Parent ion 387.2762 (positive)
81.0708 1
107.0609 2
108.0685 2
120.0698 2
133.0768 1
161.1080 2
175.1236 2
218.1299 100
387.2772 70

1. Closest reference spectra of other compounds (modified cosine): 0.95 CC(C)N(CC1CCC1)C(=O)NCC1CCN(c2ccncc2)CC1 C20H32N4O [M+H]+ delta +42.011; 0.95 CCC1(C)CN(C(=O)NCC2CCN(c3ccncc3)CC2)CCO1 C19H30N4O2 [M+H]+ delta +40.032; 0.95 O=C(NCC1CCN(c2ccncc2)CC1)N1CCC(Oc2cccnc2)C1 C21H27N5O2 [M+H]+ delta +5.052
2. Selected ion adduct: [M+H]+
3. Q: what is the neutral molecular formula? C22H34N4O2
4. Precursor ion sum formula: C22H35N4O2+
5. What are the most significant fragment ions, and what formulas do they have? 218.1299 C12H16N3O+
6. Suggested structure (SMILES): CC1(C)CN(C(=O)NCC2CCN(c3ccncc3)CC2)CC2(CCCC2)O1
7. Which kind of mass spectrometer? Bruker timsTOF Pro 2
8. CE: 20/40/60 eV combined
9. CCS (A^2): 205.2
